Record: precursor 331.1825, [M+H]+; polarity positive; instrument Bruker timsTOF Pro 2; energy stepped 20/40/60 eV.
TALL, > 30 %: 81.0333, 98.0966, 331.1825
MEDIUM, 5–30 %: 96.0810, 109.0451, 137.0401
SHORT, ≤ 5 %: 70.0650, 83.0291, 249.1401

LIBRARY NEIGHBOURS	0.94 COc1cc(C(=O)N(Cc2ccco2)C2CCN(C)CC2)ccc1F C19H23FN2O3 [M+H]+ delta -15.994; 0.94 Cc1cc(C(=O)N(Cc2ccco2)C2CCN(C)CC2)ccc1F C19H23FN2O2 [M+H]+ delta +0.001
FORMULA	C19H23FN2O2
DIAGNOSTIC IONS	109.0451 = fluorobenzyl
SMILES	Cc1ccc(F)cc1C(=O)N(Cc1ccco1)C1CCN(C)CC1
